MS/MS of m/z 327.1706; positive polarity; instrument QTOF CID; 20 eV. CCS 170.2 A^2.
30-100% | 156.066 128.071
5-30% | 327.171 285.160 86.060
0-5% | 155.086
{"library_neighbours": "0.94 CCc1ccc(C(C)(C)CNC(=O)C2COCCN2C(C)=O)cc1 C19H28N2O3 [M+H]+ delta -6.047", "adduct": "[M+H]+", "formula": "C19H22N2O3", "neutral_losses": "C2H2O (ketene) to 285.160", "smiles": "N(CCc1cccc2ccccc12)C(=O)C1CC(O)CN1C(C)=O", "name": "(2R,4S)-1-acetyl-4-hydroxy-N-[2-(naphthalen-1-yl)ethyl]pyrrolidine-2-carboxamide"}
